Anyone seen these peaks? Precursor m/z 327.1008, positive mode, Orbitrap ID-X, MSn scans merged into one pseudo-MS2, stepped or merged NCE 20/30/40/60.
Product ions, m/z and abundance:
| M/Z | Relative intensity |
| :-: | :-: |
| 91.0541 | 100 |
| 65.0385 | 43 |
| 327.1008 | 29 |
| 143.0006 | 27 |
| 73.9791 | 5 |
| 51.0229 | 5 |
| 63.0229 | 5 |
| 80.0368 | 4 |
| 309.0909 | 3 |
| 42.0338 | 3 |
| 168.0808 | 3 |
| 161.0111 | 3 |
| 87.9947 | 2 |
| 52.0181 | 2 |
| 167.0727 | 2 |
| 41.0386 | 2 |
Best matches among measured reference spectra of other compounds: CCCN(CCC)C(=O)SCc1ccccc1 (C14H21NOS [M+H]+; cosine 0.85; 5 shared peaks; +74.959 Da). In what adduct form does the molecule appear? [M+H]+. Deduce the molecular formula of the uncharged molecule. C17H15ClN4O. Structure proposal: Cn1cc(Cl)c(C(=O)N(Cc2ccccc2)c2ccccn2)n1.
